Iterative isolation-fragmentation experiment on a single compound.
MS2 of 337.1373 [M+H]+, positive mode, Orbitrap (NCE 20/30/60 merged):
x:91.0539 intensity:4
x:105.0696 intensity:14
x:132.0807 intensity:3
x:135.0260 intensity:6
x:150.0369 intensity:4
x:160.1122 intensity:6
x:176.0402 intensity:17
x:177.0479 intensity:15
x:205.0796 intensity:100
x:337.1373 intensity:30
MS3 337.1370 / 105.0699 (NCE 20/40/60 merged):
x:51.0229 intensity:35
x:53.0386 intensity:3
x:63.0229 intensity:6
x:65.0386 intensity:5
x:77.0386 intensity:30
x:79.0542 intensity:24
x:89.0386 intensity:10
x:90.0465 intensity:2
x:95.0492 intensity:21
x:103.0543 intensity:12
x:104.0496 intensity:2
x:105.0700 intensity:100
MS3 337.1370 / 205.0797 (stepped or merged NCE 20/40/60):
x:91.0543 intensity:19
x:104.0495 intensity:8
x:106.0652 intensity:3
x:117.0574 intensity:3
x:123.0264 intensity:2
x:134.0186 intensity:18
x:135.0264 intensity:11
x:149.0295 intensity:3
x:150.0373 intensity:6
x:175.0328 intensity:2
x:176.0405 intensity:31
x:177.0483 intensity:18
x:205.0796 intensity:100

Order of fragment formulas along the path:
C20H21N2OS+, minus C12H12N2OS gives C8H9+
C20H21N2OS+, minus C9H8O gives C11H13N2S+
- What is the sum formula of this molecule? C20H20N2OS
- Which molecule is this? N-ethyl-3-phenyl-N-(4-phenyl-1,3-thiazol-2-yl)propanamide
- Molecular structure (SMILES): CCN(C(=O)CCc1ccccc1)c1nc(-c2ccccc2)cs1
